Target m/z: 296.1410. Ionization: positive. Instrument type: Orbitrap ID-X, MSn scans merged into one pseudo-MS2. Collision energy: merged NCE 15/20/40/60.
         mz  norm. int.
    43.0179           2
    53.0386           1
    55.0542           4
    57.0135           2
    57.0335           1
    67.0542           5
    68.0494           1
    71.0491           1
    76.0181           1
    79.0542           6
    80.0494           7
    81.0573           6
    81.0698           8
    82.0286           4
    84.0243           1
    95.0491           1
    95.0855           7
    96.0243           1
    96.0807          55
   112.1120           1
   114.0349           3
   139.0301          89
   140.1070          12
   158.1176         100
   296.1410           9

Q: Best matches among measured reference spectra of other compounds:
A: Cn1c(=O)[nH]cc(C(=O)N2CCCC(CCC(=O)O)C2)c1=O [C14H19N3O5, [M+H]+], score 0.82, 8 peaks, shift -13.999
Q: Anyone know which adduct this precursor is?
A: [M+H]+
Q: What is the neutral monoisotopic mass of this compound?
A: 295.1332
Q: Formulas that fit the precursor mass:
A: C14H18FN3O3 (+1.7 ppm), C11H19F2N3O4 (-2.2 ppm), C12H23FNO4P (-3.9 ppm), C13H23ClFNO3 (-4.5 ppm), C9H19ClFN7O (+4.6 ppm); 11 CHNOPSFCl formulas within 5 ppm
Q: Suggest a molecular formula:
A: C14H18FN3O3
Q: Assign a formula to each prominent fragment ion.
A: 158.1176 C8H16NO2+, 140.1070 C8H14NO+, 139.0301 C6H4FN2O+, 96.0807 C6H10N+, 81.0698 C6H9+
Q: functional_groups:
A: carboxylic acid; urea; pyridine; piperidine; aryl fluoride
Q: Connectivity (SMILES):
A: O=C(O)CCC1CCCN(C(=O)Nc2cncc(F)c2)C1
